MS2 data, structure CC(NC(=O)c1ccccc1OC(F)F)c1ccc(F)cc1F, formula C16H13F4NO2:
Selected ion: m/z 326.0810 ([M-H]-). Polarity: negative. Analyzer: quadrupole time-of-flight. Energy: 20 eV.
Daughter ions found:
118.0305 11
238.0672 9 C15H9FNO-
256.0775 9 C15H11FNO2-
276.0837 100 C15H12F2NO2-
Ion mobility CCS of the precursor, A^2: 168.6
